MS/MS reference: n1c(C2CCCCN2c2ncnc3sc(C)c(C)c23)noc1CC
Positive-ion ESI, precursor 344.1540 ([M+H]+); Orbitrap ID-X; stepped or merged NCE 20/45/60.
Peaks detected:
#mass	height	label
56.0493	15	C3H6N+
57.0333	5
67.0540	4	C5H7+
82.0649	5	C5H8N+
84.0805	6	C5H10N+
109.0757	4	C6H9N2+
163.0323	20	C8H7N2S+
164.0680	3
180.0588	12	C8H10N3S+
192.0588	12	C9H10N3S+
204.0591	3	C10H10N3S+
218.0747	68	C11H12N3S+
244.0907	3	C13H14N3S+
246.1058	100	C13H16N3S+
344.1537	60	C17H22N5OS+
